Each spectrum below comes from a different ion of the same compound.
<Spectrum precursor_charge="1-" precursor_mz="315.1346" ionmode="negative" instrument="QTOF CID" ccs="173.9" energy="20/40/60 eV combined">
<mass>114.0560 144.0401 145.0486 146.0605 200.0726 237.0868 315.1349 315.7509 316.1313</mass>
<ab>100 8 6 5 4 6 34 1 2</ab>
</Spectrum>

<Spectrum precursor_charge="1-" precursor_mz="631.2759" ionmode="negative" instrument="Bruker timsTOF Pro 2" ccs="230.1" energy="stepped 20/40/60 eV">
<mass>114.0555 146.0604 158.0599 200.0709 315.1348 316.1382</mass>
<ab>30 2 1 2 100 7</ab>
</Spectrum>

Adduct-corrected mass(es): 316.1419 from 315.1346 as [M-H]-, 316.1416 from 631.2759 as [2M-H]-.
Question: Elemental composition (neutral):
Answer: C17H20N2O4
Question: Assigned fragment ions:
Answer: from the [M-H]- precursor, 237.0868 C11H13N2O4-, 200.0726 C12H10NO2-, 146.0605 C9H8NO-, 114.0560 C5H8NO2-
Question: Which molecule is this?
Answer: (2R)-1-[3-(2-oxo-1,2,3,4-tetrahydroquinolin-3-yl)propanoyl]pyrrolidine-2-carboxylic acid
Question: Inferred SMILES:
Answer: O=C1Nc2ccccc2CC1CCC(=O)N1CCCC1C(=O)O
